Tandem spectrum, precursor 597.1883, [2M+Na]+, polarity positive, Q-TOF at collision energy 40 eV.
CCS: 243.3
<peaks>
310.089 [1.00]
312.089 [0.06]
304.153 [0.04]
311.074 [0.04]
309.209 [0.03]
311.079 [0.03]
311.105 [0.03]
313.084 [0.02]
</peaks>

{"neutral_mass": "287.0991", "formula": "C13H18FNO3S"}
